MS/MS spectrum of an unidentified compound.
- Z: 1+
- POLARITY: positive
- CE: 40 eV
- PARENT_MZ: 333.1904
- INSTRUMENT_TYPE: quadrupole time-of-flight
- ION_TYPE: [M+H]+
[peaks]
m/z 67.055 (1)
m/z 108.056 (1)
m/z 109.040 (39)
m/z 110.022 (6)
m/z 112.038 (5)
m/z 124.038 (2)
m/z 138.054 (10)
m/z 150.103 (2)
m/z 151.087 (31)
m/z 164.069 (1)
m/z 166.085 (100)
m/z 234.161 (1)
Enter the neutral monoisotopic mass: 332.1824. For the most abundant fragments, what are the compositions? 166.085 C7H11F3N+, 151.087 C8H11N2O+, 138.054 C5H7F3N+, 110.022 C3H3F3N+, 109.040 C5H5N2O+. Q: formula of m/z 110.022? C3H3F3N+. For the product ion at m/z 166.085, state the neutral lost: C8H13N3O. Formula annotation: C15H23F3N4O. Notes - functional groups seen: amide, tertiary amine, piperidine, pyrazole, trifluoromethyl. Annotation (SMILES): Cc1cc(C(=O)NC2CCCN(CC(F)(F)F)C2)nn1C(C)C. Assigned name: 5-methyl-1-(propan-2-yl)-N-[1-(2,2,2-trifluoroethyl)piperidin-3-yl]-1H-pyrazole-3-carboxamide.
